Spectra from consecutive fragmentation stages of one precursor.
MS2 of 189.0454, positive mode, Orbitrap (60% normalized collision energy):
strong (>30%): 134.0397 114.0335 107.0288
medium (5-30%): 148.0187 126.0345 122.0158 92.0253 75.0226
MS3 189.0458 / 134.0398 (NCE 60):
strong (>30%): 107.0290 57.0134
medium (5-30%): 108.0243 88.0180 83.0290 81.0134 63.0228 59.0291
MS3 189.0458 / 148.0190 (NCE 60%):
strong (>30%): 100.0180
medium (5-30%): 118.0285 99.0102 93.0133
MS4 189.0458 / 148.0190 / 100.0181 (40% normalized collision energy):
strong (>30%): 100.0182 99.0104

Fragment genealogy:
C10H6FN2O+, minus C2HNO gives C8H5FN+
C10H6FN2O+, minus C2H3N gives C8H3FNO+, minus CHFO gives C7H2N+
adduct	[M+H-H2O]+
formula	C10H7FN2O2
smiles	O=C(O)c1c(F)cccc1-n1cccn1
